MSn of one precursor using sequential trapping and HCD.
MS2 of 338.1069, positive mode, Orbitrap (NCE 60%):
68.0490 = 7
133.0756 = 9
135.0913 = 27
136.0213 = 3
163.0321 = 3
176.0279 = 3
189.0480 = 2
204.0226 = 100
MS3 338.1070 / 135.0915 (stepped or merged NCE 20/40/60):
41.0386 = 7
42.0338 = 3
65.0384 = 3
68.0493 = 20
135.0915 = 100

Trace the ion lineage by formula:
C17H16N5OS+, minus C9H5N3OS gives C8H11N2+
What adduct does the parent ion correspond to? [M+H]+. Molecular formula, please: C17H15N5OS. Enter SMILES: Cc1cc(C(=O)Nc2nc(-c3cccnc3)cs2)nc(C2CC2)n1.
